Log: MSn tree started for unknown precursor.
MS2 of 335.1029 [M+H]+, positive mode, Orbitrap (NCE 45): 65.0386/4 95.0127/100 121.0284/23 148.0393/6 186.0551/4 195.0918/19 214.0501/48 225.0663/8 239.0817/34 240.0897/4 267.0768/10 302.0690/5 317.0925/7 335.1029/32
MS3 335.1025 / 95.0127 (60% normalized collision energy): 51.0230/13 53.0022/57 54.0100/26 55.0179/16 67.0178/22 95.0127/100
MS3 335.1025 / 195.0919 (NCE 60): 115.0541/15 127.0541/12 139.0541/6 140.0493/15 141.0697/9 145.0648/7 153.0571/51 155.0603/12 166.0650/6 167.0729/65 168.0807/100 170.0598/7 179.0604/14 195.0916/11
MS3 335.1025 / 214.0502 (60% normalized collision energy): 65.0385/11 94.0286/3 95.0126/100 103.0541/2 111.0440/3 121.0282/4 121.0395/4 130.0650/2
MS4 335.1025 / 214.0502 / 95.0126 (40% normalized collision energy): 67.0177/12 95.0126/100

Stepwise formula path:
C19H15N2O4+, minus C14H12N2O2 gives C5H3O2+
C19H15N2O4+, minus C6H4O4 gives C13H11N2+
C19H15N2O4+, minus C7H7NO gives C12H8NO3+, minus C7H5NO gives C5H3O2+
Which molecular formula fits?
C19H14N2O4
Enter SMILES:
CN1C(=O)c2cc(NC(=O)c3ccco3)ccc2Oc2ccccc21
